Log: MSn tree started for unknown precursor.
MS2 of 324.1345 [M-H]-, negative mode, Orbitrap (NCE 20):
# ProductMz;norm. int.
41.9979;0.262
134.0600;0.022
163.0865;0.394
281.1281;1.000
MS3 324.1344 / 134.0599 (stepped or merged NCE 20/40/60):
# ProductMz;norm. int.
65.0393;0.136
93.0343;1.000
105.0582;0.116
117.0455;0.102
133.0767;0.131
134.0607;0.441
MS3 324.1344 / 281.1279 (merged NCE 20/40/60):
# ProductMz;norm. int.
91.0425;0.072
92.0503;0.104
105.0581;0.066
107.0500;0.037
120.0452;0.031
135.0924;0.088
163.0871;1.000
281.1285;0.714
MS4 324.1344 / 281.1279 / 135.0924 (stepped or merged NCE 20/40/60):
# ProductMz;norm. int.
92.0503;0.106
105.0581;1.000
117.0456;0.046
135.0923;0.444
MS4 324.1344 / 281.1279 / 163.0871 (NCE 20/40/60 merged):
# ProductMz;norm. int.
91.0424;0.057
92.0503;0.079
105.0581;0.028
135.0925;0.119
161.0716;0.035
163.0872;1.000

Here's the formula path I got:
C18H18N3O3-, minus CHNO gives C17H17N2O2-, minus C9H6O2 gives C8H11N2-
C18H18N3O3-, minus CHNO gives C17H17N2O2-, minus C8H6O gives C9H11N2O-
Deduce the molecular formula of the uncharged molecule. C18H19N3O3
Output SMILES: CN(C)C(=O)c1cccc(NC(=O)NC2COc3ccccc32)c1
